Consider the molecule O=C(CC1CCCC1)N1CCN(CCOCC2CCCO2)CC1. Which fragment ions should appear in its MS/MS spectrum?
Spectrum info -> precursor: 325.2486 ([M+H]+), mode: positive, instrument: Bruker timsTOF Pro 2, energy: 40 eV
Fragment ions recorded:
strong (>30%): 113.1077 215.1766
medium (5-30%): 83.0860 84.0817 180.1390 223.1814 282.2077
weak (<5%): 84.0689 154.1232 172.1338 325.2494
